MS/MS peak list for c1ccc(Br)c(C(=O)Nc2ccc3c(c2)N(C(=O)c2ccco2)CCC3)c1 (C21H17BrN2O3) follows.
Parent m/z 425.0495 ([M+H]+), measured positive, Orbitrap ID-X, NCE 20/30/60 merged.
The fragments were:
large (30-100%): 182.944. medium (5-30%): 94.041 / 225.102 / 328.992 / 375.034 / 425.050. small (0-5%): 95.012 / 172.959 / 397.055 / 407.039.
